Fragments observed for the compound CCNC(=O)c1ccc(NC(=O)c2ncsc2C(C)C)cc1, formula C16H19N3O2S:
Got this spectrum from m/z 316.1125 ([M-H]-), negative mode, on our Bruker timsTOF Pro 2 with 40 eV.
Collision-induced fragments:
#Product m/z,Int.,Ion
126.0384,999,C6H8NS-
118.0297,403,C7H4NO-
111.0147,386,C5H5NS-
163.0879,163,C9H11N2O-
92.0507,160,C6H6N-
83.9913,123,C3H2NS-
189.0667,91,C10H9N2O2-
99.0273,77,
110.0066,24,C5H4NS-
CCS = 184.9
